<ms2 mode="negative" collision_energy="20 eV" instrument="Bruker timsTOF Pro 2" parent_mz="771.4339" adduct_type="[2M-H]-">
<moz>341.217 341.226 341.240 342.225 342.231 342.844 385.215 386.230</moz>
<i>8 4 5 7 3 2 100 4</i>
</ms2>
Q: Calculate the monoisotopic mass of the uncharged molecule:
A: 386.2206
Q: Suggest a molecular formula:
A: C22H30N2O4
